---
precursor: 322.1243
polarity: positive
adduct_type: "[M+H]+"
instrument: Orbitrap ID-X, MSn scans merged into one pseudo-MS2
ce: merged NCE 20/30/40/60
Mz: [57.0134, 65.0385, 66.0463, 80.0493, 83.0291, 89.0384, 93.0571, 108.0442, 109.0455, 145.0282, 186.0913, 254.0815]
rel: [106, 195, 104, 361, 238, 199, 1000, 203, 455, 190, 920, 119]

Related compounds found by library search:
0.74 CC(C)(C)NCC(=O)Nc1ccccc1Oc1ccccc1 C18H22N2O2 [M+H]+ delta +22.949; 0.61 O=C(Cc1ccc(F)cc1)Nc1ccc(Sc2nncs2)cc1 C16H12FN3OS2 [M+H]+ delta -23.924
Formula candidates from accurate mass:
C20H16FNO2 (+1.6 ppm), C12H17F6NO2 (+2.1 ppm), C15H17ClFN5 (+4.3 ppm), C10H23ClF2N3O2P (-4.4 ppm); 26 CHNOPSFCl formulas within 5 ppm
Elemental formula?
C20H16FNO2
Best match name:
2-(3-fluorophenyl)-N-(2-phenoxyphenyl)acetamide
Elucidated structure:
O=C(Cc1cccc(F)c1)Nc1ccccc1Oc1ccccc1
